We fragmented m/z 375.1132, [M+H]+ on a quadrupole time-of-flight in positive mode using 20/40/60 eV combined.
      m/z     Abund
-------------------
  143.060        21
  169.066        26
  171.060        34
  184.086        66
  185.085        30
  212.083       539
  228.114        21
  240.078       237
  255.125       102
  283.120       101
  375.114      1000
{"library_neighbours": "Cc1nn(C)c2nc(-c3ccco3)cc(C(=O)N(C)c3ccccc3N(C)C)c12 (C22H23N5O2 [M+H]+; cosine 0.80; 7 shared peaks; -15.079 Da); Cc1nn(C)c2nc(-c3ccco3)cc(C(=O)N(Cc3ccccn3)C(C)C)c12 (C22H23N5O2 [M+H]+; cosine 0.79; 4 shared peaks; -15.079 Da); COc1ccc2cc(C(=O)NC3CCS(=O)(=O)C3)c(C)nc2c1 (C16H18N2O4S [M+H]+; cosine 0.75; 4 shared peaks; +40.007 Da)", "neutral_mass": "374.1049", "formula": "C17H18N4O4S", "fragments": "283.120 C15H15N4O2+, 255.125 C14H15N4O+, 240.078 C13H10N3O2+, 212.083 C12H10N3O+, 184.086 C11H10N3+", "groups": "amide, sulfone, pyridine, furan, pyrazole", "smiles": "c1ccc(-c2cc(C(=O)NC3CCS(=O)(=O)C3)c3c(C)nn(C)c3n2)o1"}
